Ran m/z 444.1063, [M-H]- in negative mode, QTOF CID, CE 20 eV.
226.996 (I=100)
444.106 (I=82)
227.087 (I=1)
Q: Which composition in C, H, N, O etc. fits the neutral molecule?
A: C21H23N3O4S2
Q: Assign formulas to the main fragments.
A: 226.996 C8H7N2O2S2-
Q: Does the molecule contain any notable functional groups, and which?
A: amide; sulfone; benzene ring; thiazole
Q: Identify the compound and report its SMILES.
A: Cc1cccc(C(=O)NC(C(=O)Nc2nc3ccc(S(C)(=O)=O)cc3s2)C(C)C)c1
